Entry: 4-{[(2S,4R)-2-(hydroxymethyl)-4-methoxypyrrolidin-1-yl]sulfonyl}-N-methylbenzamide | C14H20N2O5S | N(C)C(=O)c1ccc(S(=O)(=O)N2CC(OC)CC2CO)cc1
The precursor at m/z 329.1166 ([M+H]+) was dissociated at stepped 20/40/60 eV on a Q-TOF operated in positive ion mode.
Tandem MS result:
Big peaks (> 30 %) | 82.0660 [C5H8N+] 103.0186 [C7H3O+] 134.0611 [C8H8NO+] 198.0228 [C8H8NO3S+] 279.0805 [C13H15N2O3S+] 297.0912 [C13H17N2O4S+] 311.1069 [C14H19N2O4S+] 329.1173 [C14H21N2O5S+]
